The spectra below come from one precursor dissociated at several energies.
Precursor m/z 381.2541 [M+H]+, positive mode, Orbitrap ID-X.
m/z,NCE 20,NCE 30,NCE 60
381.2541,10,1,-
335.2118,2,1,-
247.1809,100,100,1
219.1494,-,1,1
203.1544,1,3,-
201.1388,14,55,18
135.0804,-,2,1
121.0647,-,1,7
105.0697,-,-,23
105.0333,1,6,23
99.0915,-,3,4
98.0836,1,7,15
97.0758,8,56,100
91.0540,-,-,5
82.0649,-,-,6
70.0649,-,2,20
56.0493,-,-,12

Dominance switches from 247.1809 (C15H23N2O+) to 97.0758 (C5H9N2+) across the collision energy range.
Q: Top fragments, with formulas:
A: 247.1809 C15H23N2O+, 201.1388 C13H17N2+, 105.0697 C8H9+, 105.0333 C7H5O+, 98.0836 C5H10N2+, 97.0758 C5H9N2+, 70.0649 C4H8N+, 56.0493 C3H6N+
Q: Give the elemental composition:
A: C24H32N2O2
Q: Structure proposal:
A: C1CN(CC(C)C(=O)c2ccccc2)CCN1CC(OCC)c1ccccc1
Q: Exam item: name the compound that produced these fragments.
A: Eprazinone
